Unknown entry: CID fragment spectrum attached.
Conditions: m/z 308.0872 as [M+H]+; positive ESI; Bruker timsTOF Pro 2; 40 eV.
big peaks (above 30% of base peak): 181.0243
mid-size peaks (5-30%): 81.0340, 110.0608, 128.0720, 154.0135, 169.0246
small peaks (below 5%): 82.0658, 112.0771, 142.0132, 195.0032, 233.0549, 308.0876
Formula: C14H14FN3O2S
Smiles: O=C1NCC(O)CC12CN(c1nc3cccc(F)c3s1)C2
